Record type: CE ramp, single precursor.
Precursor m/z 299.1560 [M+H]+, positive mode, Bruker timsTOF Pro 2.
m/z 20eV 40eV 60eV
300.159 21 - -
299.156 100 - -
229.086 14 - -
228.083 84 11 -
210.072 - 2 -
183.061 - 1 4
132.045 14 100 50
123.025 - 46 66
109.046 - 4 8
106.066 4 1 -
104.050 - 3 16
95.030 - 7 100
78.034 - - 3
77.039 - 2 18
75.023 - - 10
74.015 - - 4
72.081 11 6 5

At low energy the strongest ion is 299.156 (C18H20FN2O+), but at high energy 95.030 (C6H4F+) outgrows it.
Formula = C18H19FN2O
Smiles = O=C(Nc1ccccc1CN1CCCC1)c1cccc(F)c1
